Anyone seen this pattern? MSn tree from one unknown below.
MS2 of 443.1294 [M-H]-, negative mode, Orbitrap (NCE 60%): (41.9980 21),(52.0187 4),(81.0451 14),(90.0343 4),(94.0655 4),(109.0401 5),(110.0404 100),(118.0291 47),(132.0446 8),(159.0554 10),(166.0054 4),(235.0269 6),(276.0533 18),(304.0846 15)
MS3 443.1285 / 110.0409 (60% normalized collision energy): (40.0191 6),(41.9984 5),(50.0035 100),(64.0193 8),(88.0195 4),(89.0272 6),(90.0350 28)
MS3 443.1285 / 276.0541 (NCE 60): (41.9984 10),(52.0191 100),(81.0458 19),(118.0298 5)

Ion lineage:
C22H21ClFN4O3-, minus C16H16ClN3O3 gives C6H5FN-
C22H21ClFN4O3-, minus C9H10FNO gives C13H11ClN3O2-
formula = C22H22ClFN4O3
smiles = O=C(CN1CCC2(CC1)NC(=O)N(Cc1ccc(Cl)cc1)C2=O)Nc1ccccc1F
